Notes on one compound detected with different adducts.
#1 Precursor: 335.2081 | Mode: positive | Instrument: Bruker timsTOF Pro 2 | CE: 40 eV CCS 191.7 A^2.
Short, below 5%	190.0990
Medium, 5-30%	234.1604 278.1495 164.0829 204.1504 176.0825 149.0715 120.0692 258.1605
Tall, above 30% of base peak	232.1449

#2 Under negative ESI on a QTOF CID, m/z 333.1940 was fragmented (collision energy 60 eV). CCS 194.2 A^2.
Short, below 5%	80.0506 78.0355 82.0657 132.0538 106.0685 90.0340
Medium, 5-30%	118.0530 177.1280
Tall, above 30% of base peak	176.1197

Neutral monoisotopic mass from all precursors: 334.2008 from 335.2081 as [M+H]+, 334.2013 from 333.1940 as [M-H]-.
Chemical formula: C17H26N4O3. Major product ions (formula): from the [M-H]- precursor, 176.1197 C10H14N3-, 82.0657 C5H8N-, 80.0506 C5H6N-, 78.0355 C5H4N-. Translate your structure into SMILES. CC(C)CC(NC(=O)c1ccnc(N2CCN(C)CC2)c1)C(=O)O.
